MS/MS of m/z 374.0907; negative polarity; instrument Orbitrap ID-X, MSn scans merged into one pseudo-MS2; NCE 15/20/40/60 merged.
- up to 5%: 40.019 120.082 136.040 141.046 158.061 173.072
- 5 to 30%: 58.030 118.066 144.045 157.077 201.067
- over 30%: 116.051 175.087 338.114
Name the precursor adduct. [M+Cl]-. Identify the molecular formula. C18H17N3O4. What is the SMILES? CNC(=O)C1Cc2ccccc2N1C(=O)Nc1ccc2c(c1)OCO2.
